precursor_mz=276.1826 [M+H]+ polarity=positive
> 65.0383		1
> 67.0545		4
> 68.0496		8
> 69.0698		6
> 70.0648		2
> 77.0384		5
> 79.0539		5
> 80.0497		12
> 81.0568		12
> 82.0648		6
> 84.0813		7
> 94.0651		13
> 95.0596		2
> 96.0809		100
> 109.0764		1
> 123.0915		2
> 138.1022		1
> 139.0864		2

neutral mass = 275.1746
formula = C14H21N5O
smiles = CC(C)c1nc(CN2CCCC2Cn2cccn2)no1
instrument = Bruker timsTOF Pro 2
collision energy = 60 eV
ccs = 163.6
